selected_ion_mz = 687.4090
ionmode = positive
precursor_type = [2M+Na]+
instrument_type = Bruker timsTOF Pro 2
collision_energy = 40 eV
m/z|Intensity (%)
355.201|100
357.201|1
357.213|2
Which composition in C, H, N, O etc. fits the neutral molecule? C19H28N2O3
